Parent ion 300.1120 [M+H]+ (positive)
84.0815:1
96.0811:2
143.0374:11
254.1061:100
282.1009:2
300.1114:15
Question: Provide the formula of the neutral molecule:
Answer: C13H18ClN3O3
Question: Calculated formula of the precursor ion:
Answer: C13H19ClN3O3+
Question: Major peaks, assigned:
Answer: 254.1061 C12H17ClN3O+, 143.0374 C6H8ClN2+
Question: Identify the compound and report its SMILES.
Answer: Cc1nn(CC(=O)NC2(C(=O)O)CCCC2)c(C)c1Cl
Question: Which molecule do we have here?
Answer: 1-[2-(4-chloro-3,5-dimethyl-1H-pyrazol-1-yl)acetamido]cyclopentane-1-carboxylic acid
Question: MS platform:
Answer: Bruker timsTOF Pro 2
Question: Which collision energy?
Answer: 20 eV
Question: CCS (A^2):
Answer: 167.6
